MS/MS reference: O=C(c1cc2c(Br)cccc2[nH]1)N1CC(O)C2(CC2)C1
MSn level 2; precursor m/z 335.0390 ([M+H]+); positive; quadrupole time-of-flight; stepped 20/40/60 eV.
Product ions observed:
strong (>30%): 96.082 [C6H10N+] 166.950 193.961 [C8H5BrN+] 221.956 [C9H5BrNO+] 317.028 [C15H14BrN2O+]
medium (5-30%): 77.041 [C6H5+] 79.056 [C6H7+] 94.066 [C6H8N+] 122.061 [C7H8NO+] 335.039 [C15H16BrN2O2+]
